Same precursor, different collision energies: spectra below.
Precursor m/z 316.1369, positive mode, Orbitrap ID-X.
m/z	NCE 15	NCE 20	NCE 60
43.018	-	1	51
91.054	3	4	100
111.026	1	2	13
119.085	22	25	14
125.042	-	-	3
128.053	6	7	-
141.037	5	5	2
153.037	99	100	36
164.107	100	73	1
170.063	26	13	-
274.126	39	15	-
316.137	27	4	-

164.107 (C10H14NO+) dominates at low energy and 91.054 (C7H7+) at high energy.
{"adduct": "[M+H]+", "formula": "C18H21NO2S", "smiles": "CCC(C(=O)NCCc1ccc(C(C)=O)s1)c1ccccc1"}
